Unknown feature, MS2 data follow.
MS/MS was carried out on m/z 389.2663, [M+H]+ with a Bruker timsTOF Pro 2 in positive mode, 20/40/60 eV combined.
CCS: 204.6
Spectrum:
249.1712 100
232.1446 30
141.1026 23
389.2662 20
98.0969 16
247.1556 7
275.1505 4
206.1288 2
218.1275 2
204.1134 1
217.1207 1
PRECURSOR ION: C20H33N6O2+
FRAGMENTS: 249.1712 C13H21N4O+, 232.1446 C13H18N3O+, 141.1026 C7H13N2O+
FORMULA: C20H32N6O2
RDBE: 8
SMILES: O=C(NC1CCCCNC1)N1CCC(c2nccc(N3CCOCC3)n2)CC1
NAME: N-(azepan-3-yl)-4-[4-(morpholin-4-yl)pyrimidin-2-yl]piperidine-1-carboxamide
